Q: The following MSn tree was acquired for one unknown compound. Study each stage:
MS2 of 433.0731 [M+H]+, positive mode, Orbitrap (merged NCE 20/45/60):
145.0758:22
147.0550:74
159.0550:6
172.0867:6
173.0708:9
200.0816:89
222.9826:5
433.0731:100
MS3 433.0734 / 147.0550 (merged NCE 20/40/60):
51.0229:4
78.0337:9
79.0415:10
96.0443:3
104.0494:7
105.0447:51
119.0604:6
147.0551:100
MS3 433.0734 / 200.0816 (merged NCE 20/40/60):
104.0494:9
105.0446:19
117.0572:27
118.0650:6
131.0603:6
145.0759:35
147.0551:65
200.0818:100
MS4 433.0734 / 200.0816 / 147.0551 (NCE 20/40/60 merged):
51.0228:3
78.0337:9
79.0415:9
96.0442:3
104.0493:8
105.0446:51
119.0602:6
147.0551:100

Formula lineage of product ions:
C19H18ClN4O4S+, minus C8H8ClNO3S gives C11H10N3O+, minus C3H3N gives C8H7N2O+
{"formula": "C19H17ClN4O4S", "smiles": "COc1ccc(Cl)cc1S(=O)(=O)N1CC(n2nc(-c3ccncc3)ccc2=O)C1"}
